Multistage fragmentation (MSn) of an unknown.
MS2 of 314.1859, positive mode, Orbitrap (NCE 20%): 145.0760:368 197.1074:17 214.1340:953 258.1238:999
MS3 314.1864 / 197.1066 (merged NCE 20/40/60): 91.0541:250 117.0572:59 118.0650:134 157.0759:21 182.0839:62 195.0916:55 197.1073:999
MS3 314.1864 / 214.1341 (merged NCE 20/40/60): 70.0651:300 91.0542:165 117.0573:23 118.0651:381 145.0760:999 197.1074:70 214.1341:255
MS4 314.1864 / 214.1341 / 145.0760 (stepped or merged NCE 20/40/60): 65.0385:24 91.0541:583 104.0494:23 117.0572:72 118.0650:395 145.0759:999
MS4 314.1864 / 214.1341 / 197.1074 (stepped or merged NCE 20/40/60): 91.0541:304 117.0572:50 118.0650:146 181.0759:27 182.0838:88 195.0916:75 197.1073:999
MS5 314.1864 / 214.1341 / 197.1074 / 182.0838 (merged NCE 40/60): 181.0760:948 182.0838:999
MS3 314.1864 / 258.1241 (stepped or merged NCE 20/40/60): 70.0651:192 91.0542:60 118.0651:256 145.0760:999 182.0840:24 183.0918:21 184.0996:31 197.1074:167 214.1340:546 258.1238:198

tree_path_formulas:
C18H24N3O2+, minus C5H11NO2 gives C13H13N2+
C18H24N3O2+, minus C5H8O2 gives C13H16N3+, minus C4H7N gives C9H9N2+
C18H24N3O2+, minus C5H8O2 gives C13H16N3+, minus H3N gives C13H13N2+, minus CH3 gives C12H10N2+
C18H24N3O2+, minus C4H8 gives C14H16N3O2+
Adduct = [M+H]+
Formula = C18H23N3O2
Smiles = CC(C)(C)OC(=O)N1CCCC1c1ncc(-c2ccccc2)[nH]1
